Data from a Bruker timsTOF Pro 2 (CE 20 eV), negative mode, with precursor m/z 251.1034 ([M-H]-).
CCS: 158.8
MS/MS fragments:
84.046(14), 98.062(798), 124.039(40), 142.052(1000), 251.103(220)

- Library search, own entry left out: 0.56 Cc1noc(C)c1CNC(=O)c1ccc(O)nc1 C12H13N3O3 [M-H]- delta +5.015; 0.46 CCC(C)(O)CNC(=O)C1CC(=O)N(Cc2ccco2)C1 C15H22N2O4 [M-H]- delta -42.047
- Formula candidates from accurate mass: C12H16N2O4 (-1.3 ppm), C13H17FN2S (+4.1 ppm), C9H17FN2O5 (-5.8 ppm), C15H15F3 (-7.6 ppm), C10H21FN2S2 (-9.3 ppm); 15 CHNOPSFCl formulas within 10 ppm
- What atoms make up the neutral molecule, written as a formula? C12H16N2O4
- Top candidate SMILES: Cc1noc(C)c1CN(C)C(=O)C1CC1C(=O)O
